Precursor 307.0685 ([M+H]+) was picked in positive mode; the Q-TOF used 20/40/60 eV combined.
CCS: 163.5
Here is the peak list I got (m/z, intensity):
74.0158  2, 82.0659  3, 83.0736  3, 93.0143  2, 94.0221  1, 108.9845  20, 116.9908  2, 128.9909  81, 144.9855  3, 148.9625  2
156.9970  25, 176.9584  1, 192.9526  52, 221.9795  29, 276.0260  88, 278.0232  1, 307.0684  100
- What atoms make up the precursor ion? C12H17ClFN2O2S+
- Which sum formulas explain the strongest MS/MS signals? 276.0260 C11H12ClFNO2S+, 192.9526 C6H3ClFO2S+, 128.9909 C6H3ClF+
- What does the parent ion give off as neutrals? CH5N (methylamine) to 276.0260
- Elemental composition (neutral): C12H16ClFN2O2S
- Structure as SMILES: CNC1CCN(S(=O)(=O)c2cccc(Cl)c2F)CC1
- Name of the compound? 1-(3-chloro-2-fluorobenzenesulfonyl)-N-methylpiperidin-4-amine
